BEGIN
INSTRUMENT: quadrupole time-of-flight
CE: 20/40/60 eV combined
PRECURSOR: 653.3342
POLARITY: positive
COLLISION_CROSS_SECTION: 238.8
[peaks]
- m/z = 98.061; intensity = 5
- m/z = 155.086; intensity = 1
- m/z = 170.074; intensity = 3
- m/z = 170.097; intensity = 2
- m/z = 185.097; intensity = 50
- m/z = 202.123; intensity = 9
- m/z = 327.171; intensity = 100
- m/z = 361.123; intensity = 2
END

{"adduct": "[2M+H]+", "formula": "C19H22N2O3", "fragments": "327.171 C19H23N2O3+; 202.123 C13H16NO+; 185.097 C13H13O+; 98.061 C5H8NO+", "groups": "amide; lactam; methoxy; benzene ring", "smiles": "COc1ccc2ccccc2c1CCNC(=O)C1CCCC(=O)N1"}
